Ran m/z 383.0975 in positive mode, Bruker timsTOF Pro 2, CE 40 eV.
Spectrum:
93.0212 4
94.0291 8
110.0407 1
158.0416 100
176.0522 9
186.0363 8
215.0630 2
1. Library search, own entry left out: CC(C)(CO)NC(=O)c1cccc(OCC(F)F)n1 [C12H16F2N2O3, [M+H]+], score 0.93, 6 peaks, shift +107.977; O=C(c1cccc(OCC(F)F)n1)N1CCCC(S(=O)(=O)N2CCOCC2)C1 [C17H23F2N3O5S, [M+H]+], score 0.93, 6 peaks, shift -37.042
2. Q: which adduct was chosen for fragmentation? [M+H]+
3. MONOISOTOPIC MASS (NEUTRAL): 382.0896
4. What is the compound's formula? C18H17ClF2N2O3
5. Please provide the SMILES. O=C(c1cccc(OCC(F)F)n1)N1CCC(Oc2ccccc2Cl)C1
6. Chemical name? 2-[3-(2-chlorophenoxy)pyrrolidine-1-carbonyl]-6-(2,2-difluoroethoxy)pyridine
